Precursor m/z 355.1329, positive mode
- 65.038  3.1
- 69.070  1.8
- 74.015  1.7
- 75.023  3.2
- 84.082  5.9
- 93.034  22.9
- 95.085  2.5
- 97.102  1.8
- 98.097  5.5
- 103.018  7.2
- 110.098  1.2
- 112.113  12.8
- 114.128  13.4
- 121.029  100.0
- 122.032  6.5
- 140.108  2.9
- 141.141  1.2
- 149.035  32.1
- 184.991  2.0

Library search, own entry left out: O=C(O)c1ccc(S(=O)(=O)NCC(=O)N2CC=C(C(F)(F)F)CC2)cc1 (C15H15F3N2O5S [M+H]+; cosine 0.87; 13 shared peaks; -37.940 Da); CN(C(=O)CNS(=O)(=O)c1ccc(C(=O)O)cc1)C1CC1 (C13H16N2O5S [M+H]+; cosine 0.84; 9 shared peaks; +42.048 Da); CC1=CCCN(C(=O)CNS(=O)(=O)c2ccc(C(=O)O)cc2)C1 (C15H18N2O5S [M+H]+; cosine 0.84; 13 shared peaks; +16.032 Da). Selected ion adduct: [M+H]+. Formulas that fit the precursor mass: C16H22N2O5S (+1.9 ppm), C13H20F6O4 (-2.7 ppm), C12H16ClFN10 (+6.9 ppm), C22H15FN4 (-6.9 ppm); 89 CHNOPSFCl formulas within 10 ppm. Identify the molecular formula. C16H22N2O5S. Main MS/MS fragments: 121.029 C7H5O2+, 114.128 C7H16N+, 112.113 C7H14N+, 103.018 C7H3O+, 98.097 C6H12N+, 93.034 C6H5O+, 84.082 C5H10N+, 75.023 C6H3+. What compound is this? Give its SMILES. CC1CCCCN(C(=O)CNS(=O)(=O)c2ccc(C(=O)O)cc2)C1. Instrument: Bruker timsTOF Pro 2. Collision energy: 60 eV. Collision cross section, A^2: 185.7.
